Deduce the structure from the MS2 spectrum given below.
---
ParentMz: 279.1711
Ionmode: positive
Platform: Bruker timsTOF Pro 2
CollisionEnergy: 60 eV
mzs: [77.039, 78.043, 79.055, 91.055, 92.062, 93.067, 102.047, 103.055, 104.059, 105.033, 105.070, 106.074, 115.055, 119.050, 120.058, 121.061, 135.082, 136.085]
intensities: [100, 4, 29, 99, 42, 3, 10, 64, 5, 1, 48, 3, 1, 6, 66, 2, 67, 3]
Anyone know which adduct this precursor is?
[M+H]+
m/z 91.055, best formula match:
C7H7+
Proposed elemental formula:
C15H22N2O3
List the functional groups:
amide; methoxy; tertiary amine; benzene ring; morpholine
Deduced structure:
COc1cc(CN2CCOC(C)C2C(N)=O)ccc1C
